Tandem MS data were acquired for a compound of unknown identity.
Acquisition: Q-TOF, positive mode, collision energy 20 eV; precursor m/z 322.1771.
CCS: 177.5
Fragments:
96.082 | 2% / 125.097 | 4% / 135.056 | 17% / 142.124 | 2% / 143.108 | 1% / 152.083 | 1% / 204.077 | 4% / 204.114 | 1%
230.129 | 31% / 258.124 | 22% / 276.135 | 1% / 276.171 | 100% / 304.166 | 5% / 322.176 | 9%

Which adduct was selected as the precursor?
[M+H]+
Neutral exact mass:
321.1689
Label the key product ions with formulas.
304.166 C16H22N3O3+, 276.171 C15H22N3O2+, 258.124 C14H16N3O2+, 230.129 C13H16N3O+, 135.056 C7H7N2O+
Fragment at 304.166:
C16H22N3O3+
Q: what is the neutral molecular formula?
C16H23N3O4
Which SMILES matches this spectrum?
O(CC)C1CC(NC(=O)c2cc(C3CC3)[nH]n2)(C(=O)O)C1(C)C
What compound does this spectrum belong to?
1-(5-cyclopropyl-1H-pyrazole-3-amido)-3-ethoxy-2,2-dimethylcyclobutane-1-carboxylic acid
